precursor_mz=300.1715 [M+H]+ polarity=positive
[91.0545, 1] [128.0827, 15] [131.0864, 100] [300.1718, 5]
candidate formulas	C12H24F3N3S (-0.3 ppm), C17H21N3O2 (+2.8 ppm), C12H22ClN7 (+5.7 ppm), C10H18FN9O (+8.0 ppm), C14H25N3O2S (-8.4 ppm); 21 CHNOPSFCl formulas within 10 ppm
formula	C17H21N3O2
fragments	131.0864 C10H11+; 128.0827 C5H10N3O+
rdbe	9
groups	amide, benzene ring
smiles	Cc1noc(C(C)NC(=O)CC2CCCc3ccccc32)n1
instrument	Bruker timsTOF Pro 2
collision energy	20 eV
ccs	166.6
